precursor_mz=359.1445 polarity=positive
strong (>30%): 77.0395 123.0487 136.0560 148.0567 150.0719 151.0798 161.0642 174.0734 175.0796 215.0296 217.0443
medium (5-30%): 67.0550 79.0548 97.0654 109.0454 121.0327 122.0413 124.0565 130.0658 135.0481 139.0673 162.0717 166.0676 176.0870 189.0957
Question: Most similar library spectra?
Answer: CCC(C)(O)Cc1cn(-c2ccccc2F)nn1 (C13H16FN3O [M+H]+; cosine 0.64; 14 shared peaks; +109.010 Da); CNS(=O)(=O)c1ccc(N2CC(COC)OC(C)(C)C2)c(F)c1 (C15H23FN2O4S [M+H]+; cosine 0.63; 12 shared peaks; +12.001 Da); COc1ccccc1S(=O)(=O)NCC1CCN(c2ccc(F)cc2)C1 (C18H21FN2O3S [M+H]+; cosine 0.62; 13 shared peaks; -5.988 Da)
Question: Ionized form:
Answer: [M+H]+
Question: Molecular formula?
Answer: C16H23FN2O4S
Question: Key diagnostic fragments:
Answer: 109.0454 = fluorobenzyl
Question: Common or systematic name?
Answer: 3-fluoro-N-methyl-4-{2-methyl-1,9-dioxa-4-azaspiro[5.5]undecan-4-yl}benzene-1-sulfonamide
Question: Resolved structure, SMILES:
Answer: O1CCC2(CC1)CN(c1ccc(S(=O)(=O)NC)cc1F)CC(C)O2
Question: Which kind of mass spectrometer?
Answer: Bruker timsTOF Pro 2
Question: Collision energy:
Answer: 60 eV
Question: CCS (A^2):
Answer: 186.3
